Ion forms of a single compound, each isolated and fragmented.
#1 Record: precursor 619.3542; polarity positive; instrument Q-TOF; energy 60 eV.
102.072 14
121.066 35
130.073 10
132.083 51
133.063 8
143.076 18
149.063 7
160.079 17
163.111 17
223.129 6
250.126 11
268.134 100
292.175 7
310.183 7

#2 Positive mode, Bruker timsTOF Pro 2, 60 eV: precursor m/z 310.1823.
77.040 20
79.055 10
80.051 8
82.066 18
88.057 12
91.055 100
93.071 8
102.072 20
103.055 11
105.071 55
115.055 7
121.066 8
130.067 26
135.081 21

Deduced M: 309.1735 from 619.3542 as [2M+H]+; 309.1750 from 310.1823 as [M+H]+.
1. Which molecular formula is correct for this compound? C17H24FNO3
2. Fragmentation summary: from the [2M+H]+ precursor, 268.134 C14H19FNO3+; 163.111 C11H15O+; 143.076 C7H10FNO+; 132.083 C6H11FNO+; 102.072 C5H9FN+
3. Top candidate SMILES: Cc1ccc(C(C)C)c(OCC(=O)N2CC(F)CC2CO)c1
